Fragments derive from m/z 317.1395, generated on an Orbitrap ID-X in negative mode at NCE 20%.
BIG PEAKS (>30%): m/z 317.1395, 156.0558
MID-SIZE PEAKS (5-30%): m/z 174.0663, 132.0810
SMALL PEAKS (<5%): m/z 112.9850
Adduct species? [M-H]-. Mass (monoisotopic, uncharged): 318.1481. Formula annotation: C19H18N4O. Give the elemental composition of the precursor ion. C19H17N4O-. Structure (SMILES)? Cc1ccc(CNC(=O)c2ccc(-c3cncnc3)nc2)cc1C. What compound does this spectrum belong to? N-[(3,4-DIMETHYLPHENYL)METHYL]-6-(PYRIMIDIN-5-YL)PYRIDINE-3-CARBOXAMIDE.
